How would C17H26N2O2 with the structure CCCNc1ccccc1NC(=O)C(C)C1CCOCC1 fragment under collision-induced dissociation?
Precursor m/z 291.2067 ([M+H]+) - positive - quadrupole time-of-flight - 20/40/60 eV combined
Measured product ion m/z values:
strong (>30%): 83.050 [C5H7O+] 97.066 [C6H9O+] 151.124 [C9H15N2+] 291.208 [C17H27N2O2+]
medium (5-30%): 95.086 [C7H11+] 108.069 [C6H8N2+] 109.077 [C6H9N2+] 113.097 [C7H13O+] 141.092 [C8H13O2+] 273.197 [C17H25N2O+]
weak (<5%): 145.077 [C9H9N2+] 146.084 [C9H10N2+]
